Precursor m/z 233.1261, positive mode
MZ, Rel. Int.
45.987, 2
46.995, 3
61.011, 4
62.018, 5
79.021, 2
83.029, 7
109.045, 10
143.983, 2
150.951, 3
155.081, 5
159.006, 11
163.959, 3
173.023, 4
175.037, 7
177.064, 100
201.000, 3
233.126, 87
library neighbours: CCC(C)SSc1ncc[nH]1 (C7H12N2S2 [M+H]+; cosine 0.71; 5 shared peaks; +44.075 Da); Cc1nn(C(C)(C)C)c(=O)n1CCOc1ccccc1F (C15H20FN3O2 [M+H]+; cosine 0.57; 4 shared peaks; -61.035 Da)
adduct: [M+Na]+
formula: C11H18N2O2
fragments: 177.064 C7H10N2NaO2+, 155.081 C7H11N2O2+
neutral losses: C4H8 (butene) to 177.064
groups: carboxylic acid; pyrazole
smiles: CC(C)c1cc(C(=O)O)nn1C(C)(C)C
name: 1-tert-butyl-5-(propan-2-yl)-1H-pyrazole-3-carboxylic acid
instrument: Orbitrap ID-X, MSn scans merged into one pseudo-MS2
collision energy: stepped or merged NCE 20/30/40/60
